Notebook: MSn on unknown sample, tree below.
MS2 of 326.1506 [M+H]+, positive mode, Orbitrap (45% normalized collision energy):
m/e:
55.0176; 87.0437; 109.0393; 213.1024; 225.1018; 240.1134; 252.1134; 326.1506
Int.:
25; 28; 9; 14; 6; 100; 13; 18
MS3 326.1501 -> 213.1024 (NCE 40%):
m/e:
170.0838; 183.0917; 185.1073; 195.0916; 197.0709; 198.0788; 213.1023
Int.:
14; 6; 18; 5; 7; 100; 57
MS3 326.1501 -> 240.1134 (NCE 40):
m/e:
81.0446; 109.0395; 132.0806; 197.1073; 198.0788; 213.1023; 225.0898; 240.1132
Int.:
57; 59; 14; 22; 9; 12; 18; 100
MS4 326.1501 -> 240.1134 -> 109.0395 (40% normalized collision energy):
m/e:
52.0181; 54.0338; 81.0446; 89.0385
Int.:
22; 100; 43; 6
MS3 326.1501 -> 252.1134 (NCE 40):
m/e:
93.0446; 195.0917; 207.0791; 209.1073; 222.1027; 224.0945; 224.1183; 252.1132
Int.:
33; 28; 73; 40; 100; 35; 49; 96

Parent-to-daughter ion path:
C18H20N3O3+ -(C4H6O2)-> C14H14N3O+
C18H20N3O3+ -(C3H6O2)-> C15H14N3O+
- Empirical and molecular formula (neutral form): C18H19N3O3
- Connectivity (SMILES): c1(C)cc(-c2cc3c(=O)n(CCC(=O)OC)ccn3n2)ccc1C
